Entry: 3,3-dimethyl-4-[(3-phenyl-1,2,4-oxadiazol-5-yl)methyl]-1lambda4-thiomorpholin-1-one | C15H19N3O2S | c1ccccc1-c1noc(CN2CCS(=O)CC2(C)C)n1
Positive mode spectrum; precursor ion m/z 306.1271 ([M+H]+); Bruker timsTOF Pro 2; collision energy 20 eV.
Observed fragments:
Mass,RA,label
160.0797,100,C7H14NOS+
102.0375,26,C4H8NS+
306.1275,21,C15H20N3O2S+
104.0167,10,C3H6NOS+
188.0825,6,C10H10N3O+
250.0649,4,C11H12N3O2S+
216.1138,4,C12H14N3O+
202.0982,3,C11H12N3O+
251.0719,2,C11H13N3O2S+
